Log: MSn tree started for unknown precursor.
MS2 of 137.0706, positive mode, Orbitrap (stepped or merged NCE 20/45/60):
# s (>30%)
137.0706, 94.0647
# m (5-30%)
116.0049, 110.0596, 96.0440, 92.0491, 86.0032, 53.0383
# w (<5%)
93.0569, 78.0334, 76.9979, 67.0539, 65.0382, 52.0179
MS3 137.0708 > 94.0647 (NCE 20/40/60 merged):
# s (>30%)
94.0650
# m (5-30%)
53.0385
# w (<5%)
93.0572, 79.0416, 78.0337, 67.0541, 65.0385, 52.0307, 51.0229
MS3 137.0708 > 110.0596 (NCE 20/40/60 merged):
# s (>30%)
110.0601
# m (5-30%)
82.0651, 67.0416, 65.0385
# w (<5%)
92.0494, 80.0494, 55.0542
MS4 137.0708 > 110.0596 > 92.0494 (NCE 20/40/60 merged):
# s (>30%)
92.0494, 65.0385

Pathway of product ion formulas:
C7H9N2O+ -(CHNO)-> C6H8N+
C7H9N2O+ -(CHN)-> C6H8NO+ -(H2O)-> C6H6N+
Question: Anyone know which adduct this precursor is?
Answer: [M+H]+
Question: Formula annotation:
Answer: C7H8N2O
Question: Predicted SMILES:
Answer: Cc1ccc(C(N)=O)cn1
Question: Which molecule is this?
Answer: 6-Methylnicotinamide
